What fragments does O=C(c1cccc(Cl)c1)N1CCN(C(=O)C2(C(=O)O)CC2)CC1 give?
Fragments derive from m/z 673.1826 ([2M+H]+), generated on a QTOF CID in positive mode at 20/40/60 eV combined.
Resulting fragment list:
{[113.0230, 3]  [136.0768, 3]  [138.9949, 25]  [153.1029, 5]  [163.0872, 3]  [181.0983, 8]  [225.0794, 7]  [319.0846, 11]  [337.0952, 100]}
